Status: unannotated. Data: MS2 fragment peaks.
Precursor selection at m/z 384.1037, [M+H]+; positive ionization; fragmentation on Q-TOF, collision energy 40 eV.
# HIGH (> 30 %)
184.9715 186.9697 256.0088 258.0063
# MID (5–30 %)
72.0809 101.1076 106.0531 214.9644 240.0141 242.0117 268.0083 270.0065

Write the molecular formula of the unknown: C15H22BrN5O2
SMILES: CC1C(=O)N(CCN(C)C)CN1C(=O)C1(n2cc(Br)cn2)CC1
